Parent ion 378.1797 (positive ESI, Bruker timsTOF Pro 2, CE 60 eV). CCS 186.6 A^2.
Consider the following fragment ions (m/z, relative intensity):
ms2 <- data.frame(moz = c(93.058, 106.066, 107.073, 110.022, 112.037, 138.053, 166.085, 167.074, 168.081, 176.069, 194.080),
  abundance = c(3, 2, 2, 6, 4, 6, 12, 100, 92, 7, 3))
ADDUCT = [M+H]+
FORMULA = C20H22F3N3O
SMILES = O=C(NC(c1ccccc1)c1ccccn1)C1CCN(CC(F)(F)F)CC1
